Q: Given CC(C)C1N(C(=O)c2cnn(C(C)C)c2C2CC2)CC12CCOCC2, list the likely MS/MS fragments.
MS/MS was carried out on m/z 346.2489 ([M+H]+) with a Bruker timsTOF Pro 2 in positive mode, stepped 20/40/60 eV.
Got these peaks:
mz,intensity,formula
346.250,100,C20H32N3O2+
177.103,96,C10H13N2O+
135.056,81,C7H7N2O+
107.061,61,C6H7N2+
80.050,38,C5H6N+
206.130,13,C11H16N3O+
108.055,8,
149.108,8,C9H13N2+
164.083,4,C8H10N3O+
109.041,3,
194.130,2,C10H16N3O+
Collision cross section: 189.3
